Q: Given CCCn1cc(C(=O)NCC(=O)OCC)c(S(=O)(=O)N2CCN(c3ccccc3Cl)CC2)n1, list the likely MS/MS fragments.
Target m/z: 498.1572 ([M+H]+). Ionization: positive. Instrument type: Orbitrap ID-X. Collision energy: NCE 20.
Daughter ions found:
193.0528;42% / 194.0605;100% / 197.0841;2% / 302.0808;5% / 452.1155;7% / 498.1570;14%
